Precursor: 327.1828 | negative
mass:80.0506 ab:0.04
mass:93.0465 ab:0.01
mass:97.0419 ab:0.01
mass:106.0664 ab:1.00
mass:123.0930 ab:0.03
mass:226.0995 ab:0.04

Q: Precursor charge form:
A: [M-H]-
Q: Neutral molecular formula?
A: C18H24N4O2
Q: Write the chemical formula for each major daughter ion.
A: 106.0664 C7H8N-, 80.0506 C5H6N-
Q: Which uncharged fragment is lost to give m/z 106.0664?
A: C11H15N3O2
Q: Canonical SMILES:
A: CCc1nnc(CC2CCC(NC(=O)c3c(C)cncc3C)C2)o1
Q: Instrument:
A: Bruker timsTOF Pro 2
Q: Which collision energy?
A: 60 eV
Q: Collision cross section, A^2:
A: 184.0
